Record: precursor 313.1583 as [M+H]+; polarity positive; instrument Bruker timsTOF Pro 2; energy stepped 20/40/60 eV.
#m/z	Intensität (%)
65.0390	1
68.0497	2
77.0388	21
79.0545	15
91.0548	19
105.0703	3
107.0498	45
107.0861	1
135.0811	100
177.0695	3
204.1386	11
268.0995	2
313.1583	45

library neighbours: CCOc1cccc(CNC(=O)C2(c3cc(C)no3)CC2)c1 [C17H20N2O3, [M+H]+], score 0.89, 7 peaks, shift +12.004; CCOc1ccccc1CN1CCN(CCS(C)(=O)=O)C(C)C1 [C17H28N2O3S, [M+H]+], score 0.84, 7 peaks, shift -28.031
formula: C15H24N2O3S
diagnostic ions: 91.0548 = benzyl/tropylium; 77.0388 = phenyl
smiles: CCNS(=O)(=O)C1CCN(Cc2cccc(OCC)c2)C1
